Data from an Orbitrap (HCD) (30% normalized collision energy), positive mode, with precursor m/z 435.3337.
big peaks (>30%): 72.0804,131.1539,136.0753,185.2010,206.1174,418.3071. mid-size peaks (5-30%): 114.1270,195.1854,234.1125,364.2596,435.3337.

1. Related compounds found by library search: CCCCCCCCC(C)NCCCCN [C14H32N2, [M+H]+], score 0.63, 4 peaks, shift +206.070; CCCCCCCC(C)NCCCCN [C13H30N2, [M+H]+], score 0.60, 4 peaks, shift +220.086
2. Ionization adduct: [M+H]+
3. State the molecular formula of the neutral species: C24H42N4O3
4. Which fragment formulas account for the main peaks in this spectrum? 185.2010 C11H25N2+, 131.1539 C7H19N2+, 72.0804 C4H10N+
5. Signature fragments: 136.0753 = tyrosine immonium
6. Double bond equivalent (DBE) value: 6
7. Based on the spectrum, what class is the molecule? Amino acids, peptides, and analogues
8. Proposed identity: Philanthotoxin-74
9. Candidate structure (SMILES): CCCC(=O)NC(Cc1ccc(O)cc1)C(=O)NCCCCCCCNCCCCN
